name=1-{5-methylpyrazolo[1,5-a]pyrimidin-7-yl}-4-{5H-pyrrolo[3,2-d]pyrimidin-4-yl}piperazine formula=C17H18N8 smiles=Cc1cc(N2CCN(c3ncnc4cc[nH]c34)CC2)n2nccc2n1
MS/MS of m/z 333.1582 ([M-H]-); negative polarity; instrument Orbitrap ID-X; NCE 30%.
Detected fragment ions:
mz 147.0670 intensity 100 (C7H7N4-)
mz 159.0669 intensity 28 (C8H7N4-)
mz 185.0826 intensity 16 (C10H9N4-)
mz 333.1578 intensity 10 (C17H17N8-)
